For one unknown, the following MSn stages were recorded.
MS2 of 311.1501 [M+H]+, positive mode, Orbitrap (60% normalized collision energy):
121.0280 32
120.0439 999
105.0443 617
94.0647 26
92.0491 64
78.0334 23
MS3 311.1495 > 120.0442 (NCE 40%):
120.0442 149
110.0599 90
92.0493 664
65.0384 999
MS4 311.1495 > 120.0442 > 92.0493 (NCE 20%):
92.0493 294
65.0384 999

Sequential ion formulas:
C17H19N4O2+ -(C10H13N3O)-> C7H6NO+ -(CO)-> C6H6N+
Assigned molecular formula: C17H18N4O2. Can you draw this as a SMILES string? C(=O)(NN=Cc1cccnc1)c1ccc(NC(=O)CCC)cc1.
